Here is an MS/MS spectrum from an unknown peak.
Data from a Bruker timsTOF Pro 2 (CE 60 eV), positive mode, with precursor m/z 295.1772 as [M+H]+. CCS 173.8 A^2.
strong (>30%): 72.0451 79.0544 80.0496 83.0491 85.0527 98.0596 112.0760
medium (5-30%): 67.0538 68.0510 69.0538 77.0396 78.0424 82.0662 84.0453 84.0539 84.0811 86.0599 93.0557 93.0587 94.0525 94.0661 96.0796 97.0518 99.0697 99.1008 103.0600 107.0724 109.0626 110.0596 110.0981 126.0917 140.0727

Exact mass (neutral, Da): 294.1692. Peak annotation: 112.0760 C6H10NO+; 83.0491 C5H7O+; 80.0496 C5H6N+; 79.0544 C6H7+; 72.0451 C3H6NO+. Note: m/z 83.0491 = C5H7O+. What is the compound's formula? C14H22N4O3. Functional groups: amide; alcohol; morpholine. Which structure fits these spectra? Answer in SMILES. O=C(Cn1cc(CCCO)nn1)N1CCOCC1C1CC1. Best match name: 1-(3-cyclopropylmorpholin-4-yl)-2-[4-(3-hydroxypropyl)-1H-1,2,3-triazol-1-yl]ethan-1-one.
